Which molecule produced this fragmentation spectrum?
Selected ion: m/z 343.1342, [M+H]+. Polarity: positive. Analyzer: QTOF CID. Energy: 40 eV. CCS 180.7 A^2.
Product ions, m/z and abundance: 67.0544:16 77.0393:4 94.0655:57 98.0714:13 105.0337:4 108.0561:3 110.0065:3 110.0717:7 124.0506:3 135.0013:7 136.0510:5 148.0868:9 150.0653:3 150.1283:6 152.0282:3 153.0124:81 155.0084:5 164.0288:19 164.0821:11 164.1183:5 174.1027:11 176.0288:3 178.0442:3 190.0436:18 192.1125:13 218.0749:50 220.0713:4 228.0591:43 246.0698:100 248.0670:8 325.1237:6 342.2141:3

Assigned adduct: [M+H]+. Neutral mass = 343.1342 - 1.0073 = 342.1269 Da.
71 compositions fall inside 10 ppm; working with C16H18N6OS (+1.9 ppm; RDBE 11).
Observed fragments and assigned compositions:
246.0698 C12H12N3OS+, loss of C4H7N3
228.0591 C12H10N3S+, loss of C4H9N3O
218.0749 C11H12N3S+, loss of C5H7N3O
192.1125 C10H14N3O+, loss of C6H5N3S
190.0436 C9H8N3S+, loss of C7H11N3O
164.0288 C7H6N3S+, loss of C9H13N3O
98.0714 C4H8N3+, loss of C12H11N3OS
94.0655 C6H8N+, loss of C10H11N5OS
67.0544 C5H7+, loss of C11H12N6OS
Structural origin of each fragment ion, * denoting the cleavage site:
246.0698 *C(=O)C1CCCN(c2ncnc3sccc23)C1
218.0749 *C1CCCN(c2ncnc3sccc23)C1
192.1125 *CCCC(C*)C(=O)Nc1cc(C)n[nH]1
98.0714 *Nc1cc(C)n[nH]1
Final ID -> Cc1cc(NC(=O)C2CCCN(c3ncnc4sccc34)C2)[nH]n1 | C16H18N6OS
